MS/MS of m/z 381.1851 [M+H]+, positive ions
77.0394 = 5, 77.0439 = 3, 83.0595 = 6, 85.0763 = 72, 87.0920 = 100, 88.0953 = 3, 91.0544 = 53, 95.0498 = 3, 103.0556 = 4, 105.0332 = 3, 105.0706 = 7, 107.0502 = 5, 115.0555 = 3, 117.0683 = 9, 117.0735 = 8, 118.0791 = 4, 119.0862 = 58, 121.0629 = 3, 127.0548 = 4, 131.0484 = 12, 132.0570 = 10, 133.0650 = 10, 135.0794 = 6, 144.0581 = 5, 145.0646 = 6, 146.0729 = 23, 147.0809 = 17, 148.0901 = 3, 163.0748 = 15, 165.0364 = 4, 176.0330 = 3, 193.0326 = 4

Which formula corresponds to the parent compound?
C19H28N2O4S
Annotated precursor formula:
C19H29N2O4S+
Q: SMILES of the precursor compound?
CC1(C)Cc2cccc(S(=O)(=O)N3CCN(C(=O)C(C)(C)C)CC3)c2O1
Instrument:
Bruker timsTOF Pro 2
Energy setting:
60 eV
CCS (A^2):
189.8
